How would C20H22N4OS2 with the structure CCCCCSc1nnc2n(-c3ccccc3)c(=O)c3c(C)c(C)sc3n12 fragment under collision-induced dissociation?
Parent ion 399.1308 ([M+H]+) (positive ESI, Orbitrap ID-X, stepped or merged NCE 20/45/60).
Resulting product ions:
{"peaks": [
  {"mz": 93.057, "intensity": 3},
  {"mz": 125.029, "intensity": 3},
  {"mz": 153.024, "intensity": 29},
  {"mz": 154.032, "intensity": 16},
  {"mz": 155.993, "intensity": 6},
  {"mz": 171.035, "intensity": 33},
  {"mz": 183.004, "intensity": 36},
  {"mz": 208.087, "intensity": 4},
  {"mz": 209.095, "intensity": 6},
  {"mz": 212.007, "intensity": 20},
  {"mz": 222.066, "intensity": 3},
  {"mz": 242.075, "intensity": 8},
  {"mz": 254.040, "intensity": 10},
  {"mz": 254.049, "intensity": 3},
  {"mz": 255.046, "intensity": 37},
  {"mz": 256.054, "intensity": 13},
  {"mz": 270.069, "intensity": 33},
  {"mz": 271.077, "intensity": 66},
  {"mz": 329.053, "intensity": 73},
  {"mz": 399.131, "intensity": 100}
]}
